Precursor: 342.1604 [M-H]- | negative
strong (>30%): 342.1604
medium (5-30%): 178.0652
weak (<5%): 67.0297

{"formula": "C14H25N5O3S", "fragments": "178.0652 C5H12N3O2S-", "smiles": "CN1CCN(S(=O)(=O)NC2CC(Cn3cccn3)CC2O)CC1", "instrument": "Orbitrap ID-X", "collision_energy": "NCE 20%"}
